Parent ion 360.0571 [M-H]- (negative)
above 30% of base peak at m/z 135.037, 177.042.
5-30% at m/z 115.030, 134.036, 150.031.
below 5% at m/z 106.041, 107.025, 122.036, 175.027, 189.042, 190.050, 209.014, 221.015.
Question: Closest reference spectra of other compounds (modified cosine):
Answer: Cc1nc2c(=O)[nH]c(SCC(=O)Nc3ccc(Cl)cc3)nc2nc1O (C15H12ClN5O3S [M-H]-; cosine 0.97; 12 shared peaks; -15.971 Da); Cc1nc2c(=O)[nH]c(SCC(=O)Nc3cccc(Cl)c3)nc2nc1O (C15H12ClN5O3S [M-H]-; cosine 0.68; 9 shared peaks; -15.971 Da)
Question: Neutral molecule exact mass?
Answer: 361.0645
Question: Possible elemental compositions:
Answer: C15H12FN5O3S (-0.3 ppm), C9H17ClF5N3O2S (-1.8 ppm), C8H15F4NO10 (+3.2 ppm), C11H20FNO7S2 (-5.9 ppm); 122 CHNOPSFCl formulas within 10 ppm
Question: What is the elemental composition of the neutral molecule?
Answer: C15H12FN5O3S
Question: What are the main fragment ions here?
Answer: 177.042 C7H5N4O2-
Question: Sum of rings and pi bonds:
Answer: 12
Question: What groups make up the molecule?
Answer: amide, thioether, benzene ring, pyrimidine, aryl fluoride
Question: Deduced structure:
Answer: c1(F)ccc(NC(=O)CSc2nc3nc(O)c(C)nc3c(=O)[nH]2)cc1
Question: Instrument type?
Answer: Bruker timsTOF Pro 2
Question: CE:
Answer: 60 eV
Question: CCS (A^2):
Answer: 180.0
